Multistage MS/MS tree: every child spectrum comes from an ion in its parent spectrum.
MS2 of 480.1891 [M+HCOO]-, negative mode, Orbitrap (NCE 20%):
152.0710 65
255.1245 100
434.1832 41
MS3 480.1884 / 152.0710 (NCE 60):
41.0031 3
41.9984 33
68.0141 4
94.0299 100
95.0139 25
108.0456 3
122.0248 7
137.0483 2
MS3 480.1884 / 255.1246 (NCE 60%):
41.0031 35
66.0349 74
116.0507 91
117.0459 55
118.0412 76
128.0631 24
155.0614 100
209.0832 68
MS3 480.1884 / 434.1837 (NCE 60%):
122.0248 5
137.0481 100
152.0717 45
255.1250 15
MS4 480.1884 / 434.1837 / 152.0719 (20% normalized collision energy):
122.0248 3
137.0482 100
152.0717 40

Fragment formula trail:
C24H26N5O6-, minus C16H16N4O4 gives C8H10NO2-
C24H26N5O6-, minus C10H11NO5 gives C14H15N4O-
C24H26N5O6-, minus CH2O2 gives C23H24N5O4-, minus C15H14N4O2 gives C8H10NO2-
Formula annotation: C23H25N5O4. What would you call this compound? 3-(3,5-DIMETHOXYPHENYL)-1-{3-[6-(MORPHOLIN-4-YL)PYRIDAZIN-3-YL]PHENYL}UREA. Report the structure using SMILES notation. COc1cc(NC(=O)Nc2cccc(-c3ccc(N4CCOCC4)nn3)c2)cc(OC)c1.
